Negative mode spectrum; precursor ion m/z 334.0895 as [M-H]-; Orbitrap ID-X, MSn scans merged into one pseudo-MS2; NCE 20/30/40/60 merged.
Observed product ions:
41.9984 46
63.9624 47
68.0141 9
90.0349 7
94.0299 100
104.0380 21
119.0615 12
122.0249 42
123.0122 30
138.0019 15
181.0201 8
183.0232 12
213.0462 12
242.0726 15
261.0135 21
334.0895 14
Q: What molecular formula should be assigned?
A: C12H21N3O4S2
Q: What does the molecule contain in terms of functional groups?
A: methoxy; aniline nitrogen; sulfonamide; benzene ring
Q: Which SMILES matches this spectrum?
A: CN=S(=O)(c1ccc(NS(=O)(=O)CCOC)cc1)N(C)C
